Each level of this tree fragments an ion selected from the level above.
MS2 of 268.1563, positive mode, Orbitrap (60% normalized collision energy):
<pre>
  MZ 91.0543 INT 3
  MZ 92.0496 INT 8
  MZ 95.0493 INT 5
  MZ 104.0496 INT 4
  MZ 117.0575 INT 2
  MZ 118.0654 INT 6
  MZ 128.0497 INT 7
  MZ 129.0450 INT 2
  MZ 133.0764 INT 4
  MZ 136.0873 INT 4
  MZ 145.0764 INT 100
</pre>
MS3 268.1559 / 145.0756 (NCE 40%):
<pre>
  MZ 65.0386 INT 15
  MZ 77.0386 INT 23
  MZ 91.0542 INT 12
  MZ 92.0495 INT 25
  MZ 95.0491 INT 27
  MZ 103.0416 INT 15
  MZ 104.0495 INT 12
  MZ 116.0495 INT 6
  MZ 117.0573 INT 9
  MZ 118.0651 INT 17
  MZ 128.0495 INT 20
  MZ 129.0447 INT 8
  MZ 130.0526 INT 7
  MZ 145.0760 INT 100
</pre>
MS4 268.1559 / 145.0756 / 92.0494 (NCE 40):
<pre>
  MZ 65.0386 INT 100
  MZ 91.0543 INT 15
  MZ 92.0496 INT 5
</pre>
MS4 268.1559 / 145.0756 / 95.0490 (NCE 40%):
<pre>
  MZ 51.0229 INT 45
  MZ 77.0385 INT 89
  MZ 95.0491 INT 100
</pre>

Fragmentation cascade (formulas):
C15H18N5+, minus C6H9N3 gives C9H9N2+, minus C3H3N gives C6H6N+
adduct: [M+H]+
formula: C15H17N5
smiles: Cc1cc(C)nc(NCc2nc3ccccc3n2C)n1
